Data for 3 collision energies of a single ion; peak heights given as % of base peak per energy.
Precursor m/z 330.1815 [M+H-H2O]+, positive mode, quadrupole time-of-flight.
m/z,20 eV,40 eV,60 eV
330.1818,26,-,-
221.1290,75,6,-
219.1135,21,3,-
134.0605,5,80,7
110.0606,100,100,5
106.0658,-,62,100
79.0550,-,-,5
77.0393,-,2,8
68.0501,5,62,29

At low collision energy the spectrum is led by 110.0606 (C6H8NO+); at high energy, 106.0658 (C7H8N+) takes over.
FRAGMENTS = 221.1290 C12H17N2O2+; 219.1135 C12H15N2O2+; 134.0605 C8H8NO+; 110.0606 C6H8NO+; 106.0658 C7H8N+; 68.0501 C4H6N+
FORMULA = C18H25N3O4
NAME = 4-{[1-({2,5-dioxaspiro[3.4]octan-6-yl}methyl)piperidin-4-yl]oxy}pyridine-2-carboxamide
SMILES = NC(=O)c1cc(OC2CCN(CC3CCC4(COC4)O3)CC2)ccn1
